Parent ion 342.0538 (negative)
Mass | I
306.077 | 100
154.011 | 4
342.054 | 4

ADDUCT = [M+Cl]-
FORMULA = C16H15F2NOS
NEUTRAL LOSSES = ClH (hydrogen chloride) to 306.077
SMILES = c1cc(NC(=O)C2(c3cccs3)CCCC2)cc(F)c1F
INSTRUMENT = Orbitrap ID-X, MSn scans merged into one pseudo-MS2
COLLISION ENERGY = NCE 15/20/40/60 merged
